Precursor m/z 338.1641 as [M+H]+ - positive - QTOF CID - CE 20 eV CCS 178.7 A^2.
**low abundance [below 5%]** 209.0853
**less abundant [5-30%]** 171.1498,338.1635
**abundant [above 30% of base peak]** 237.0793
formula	C17H24ClN3O2
groups	amide; lactam; tertiary amine; benzene ring; aryl chloride
smiles	CCN(CC)C(=O)CN(C)C1CCN(c2ccccc2Cl)C1=O
name	2-{[1-(2-chlorophenyl)-2-oxopyrrolidin-3-yl](methyl)amino}-N,N-diethylacetamide
